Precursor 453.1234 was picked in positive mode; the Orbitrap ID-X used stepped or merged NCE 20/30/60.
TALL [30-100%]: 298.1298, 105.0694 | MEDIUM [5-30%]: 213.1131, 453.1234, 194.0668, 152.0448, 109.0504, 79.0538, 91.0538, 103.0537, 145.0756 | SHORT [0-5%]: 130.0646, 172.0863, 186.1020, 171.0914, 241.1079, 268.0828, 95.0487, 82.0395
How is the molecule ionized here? [M+H]+
Exact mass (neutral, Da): 452.1164
Which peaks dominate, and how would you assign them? 105.0694 C8H9+, 103.0537 C8H7+, 91.0538 C7H7+, 79.0538 C6H7+
Neutral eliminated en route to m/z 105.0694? C14H10ClFN6O2
Formula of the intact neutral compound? C22H18ClFN6O2
Sum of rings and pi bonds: 16
Write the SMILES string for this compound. Cn1c(=O)c2c(n(C)c1=O)n1c(-c3c(F)cccc3Cl)nnc1n2CCc1ccccc1
